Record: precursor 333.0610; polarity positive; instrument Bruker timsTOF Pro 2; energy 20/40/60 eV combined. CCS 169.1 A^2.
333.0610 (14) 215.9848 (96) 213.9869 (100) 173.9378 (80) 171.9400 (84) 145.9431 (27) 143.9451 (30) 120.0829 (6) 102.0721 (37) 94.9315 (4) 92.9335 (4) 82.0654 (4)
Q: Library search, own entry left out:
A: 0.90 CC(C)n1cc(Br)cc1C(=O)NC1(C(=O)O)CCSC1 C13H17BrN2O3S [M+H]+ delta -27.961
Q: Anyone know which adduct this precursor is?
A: [M+H]+
Q: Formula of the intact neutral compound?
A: C13H18BrFN2O2
Q: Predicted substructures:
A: amide, alcohol, pyrrolidine, aryl bromide
Q: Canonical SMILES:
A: CC(C)n1cc(Br)cc1C(=O)N1CC(F)CC1CO
